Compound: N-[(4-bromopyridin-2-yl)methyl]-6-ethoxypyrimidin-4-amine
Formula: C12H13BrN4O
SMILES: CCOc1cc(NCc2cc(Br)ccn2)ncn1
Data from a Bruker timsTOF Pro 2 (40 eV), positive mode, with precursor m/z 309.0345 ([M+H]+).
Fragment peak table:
+++ above 30% of base peak | 169.960 [C6H5BrN+] 236.966
++ 5-30% | 187.971 208.971
+ below 5% | 90.034 [C6H4N+] 91.042 [C6H5N+]
